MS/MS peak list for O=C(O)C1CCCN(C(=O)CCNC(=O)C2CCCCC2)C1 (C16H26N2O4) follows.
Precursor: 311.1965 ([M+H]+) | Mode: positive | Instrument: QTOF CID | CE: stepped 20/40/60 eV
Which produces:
dominant, above 30% of base peak: 83.0859 [C6H11+] 130.0867 [C6H12NO2+] 182.1180 [C10H16NO2+] 184.0973 [C9H14NO3+] 311.1967 [C16H27N2O4+] | intermediate, 5-30%: 84.0812 [C5H10N+] 111.0808 [C7H11O+] 112.0764 [C6H10NO+] 112.1126 [C7H14N+] 128.0711 [C6H10NO2+] 201.1240 [C9H17N2O3+] | minor, below 5%: 128.1071 [C7H14NO+] 140.1074 [C8H14NO+] 154.0867 [C8H12NO2+] 166.0861 [C9H12NO2+]
Collision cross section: 176.6
